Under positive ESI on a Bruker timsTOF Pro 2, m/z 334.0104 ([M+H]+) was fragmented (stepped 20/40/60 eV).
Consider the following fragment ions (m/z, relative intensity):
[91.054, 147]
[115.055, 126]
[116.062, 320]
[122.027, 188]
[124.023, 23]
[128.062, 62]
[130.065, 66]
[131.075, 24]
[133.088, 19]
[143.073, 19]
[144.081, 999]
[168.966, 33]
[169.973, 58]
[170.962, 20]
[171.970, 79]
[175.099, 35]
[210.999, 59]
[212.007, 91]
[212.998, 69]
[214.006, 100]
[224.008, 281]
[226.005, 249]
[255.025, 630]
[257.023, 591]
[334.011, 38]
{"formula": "C12H16BrNO3S", "smiles": "CC1C(c2ccc(Br)cc2)OCCN1S(C)(=O)=O"}
